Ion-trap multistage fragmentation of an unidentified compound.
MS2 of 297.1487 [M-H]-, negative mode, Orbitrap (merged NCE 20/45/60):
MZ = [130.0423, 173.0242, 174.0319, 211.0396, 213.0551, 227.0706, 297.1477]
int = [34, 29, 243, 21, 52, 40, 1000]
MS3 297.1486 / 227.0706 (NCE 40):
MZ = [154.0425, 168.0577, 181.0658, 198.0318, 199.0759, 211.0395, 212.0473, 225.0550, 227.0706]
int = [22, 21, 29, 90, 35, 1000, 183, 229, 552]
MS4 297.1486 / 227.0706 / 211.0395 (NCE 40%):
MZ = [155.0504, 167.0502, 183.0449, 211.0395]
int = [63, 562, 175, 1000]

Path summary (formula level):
C19H21O3-, minus C5H10 gives C14H11O3-, minus CH4 gives C13H7O3-
Q: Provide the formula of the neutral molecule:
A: C19H22O3
Q: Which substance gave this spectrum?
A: Ostruthin
Q: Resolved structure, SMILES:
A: C(CC=C(C)C)C(C)=CCc1cc2ccc(=O)oc2cc1O
Q: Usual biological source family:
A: Apiaceae
